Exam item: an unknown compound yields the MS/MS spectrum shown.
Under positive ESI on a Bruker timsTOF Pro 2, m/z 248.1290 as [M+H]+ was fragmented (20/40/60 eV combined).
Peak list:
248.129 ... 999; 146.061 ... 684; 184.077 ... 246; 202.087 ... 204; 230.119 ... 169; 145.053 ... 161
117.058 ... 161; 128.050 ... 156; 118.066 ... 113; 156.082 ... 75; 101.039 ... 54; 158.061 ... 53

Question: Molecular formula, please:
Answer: C14H17NO3
Question: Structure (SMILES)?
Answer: CCOCC(O)COc1cccc2cccnc12
